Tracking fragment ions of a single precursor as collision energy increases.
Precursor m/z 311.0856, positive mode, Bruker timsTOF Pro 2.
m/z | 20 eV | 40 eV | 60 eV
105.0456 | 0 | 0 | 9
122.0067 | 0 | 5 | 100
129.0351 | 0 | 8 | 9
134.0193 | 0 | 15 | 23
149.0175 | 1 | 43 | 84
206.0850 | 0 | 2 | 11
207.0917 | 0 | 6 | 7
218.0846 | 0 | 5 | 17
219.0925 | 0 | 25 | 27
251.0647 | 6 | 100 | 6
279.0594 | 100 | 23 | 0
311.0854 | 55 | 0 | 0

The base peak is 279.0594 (C16H11N2OS+) when the collision energy is low and 122.0067 (C6H4NS+) when it is high.
Adduct: [M+H-CH3OH]+
Fragments: 279.0594 C16H11N2OS+, 251.0647 C15H11N2S+, 219.0925 C15H11N2+, 218.0846 C15H10N2+, 134.0193 C8H6S+, 122.0067 C6H4NS+
Formula: C18H18N2O3S
Smiles: O=C(CCC(=O)N1CCSc2ccccc21)Nc1ccccc1O
